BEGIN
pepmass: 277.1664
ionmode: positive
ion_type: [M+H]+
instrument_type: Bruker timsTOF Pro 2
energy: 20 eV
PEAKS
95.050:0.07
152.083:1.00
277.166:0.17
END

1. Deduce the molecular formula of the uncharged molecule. C14H20N4O2
2. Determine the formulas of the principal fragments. 152.083 C7H10N3O+, 95.050 C6H7O+
3. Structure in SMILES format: CCc1nn(C)cc1NC(=O)N(C)C(C)c1ccco1
